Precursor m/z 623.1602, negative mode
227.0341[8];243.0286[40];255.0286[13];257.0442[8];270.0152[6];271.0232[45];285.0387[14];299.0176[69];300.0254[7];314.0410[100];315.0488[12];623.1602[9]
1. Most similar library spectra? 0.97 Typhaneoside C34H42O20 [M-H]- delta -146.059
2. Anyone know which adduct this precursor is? [M-H]-
3. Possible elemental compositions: C33H31ClF6OS (-2.2 ppm), C24H27F3N10O3S2 (+2.2 ppm), C28H32O16 (-2.5 ppm), C32H33Cl2F3O5 (+2.8 ppm), C32H20F4N8O2 (+4.7 ppm); 526 CHNOPSFCl formulas within 5 ppm
4. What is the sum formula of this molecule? C28H32O16
5. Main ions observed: 314.0410 C16H10O7-; 299.0176 C15H7O7-; 271.0232 C14H7O6-
6. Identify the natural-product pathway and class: Shikimates and Phenylpropanoids; Flavonoids; Flavonols
7. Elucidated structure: COc1cc(-c2oc3cc(O)cc(O)c3c(=O)c2OC2OC(CO)C(O)C(O)C2OC2OC(C)C(O)C(O)C2O)ccc1O
8. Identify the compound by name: Isorhamnetin 3-neohesperidoside
9. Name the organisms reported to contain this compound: Calendula officinalis, Zea mays
10. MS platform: Orbitrap ID-X
11. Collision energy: merged NCE 20/45/60
